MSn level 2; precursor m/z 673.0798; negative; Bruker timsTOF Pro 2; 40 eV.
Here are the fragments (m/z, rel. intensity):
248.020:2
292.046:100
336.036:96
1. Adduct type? [2M-H]-
2. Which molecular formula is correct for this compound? C12H13F2NO6S
3. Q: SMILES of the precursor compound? COc1cc(F)c(S(=O)(=O)N2CCOC(C(=O)O)C2)cc1F
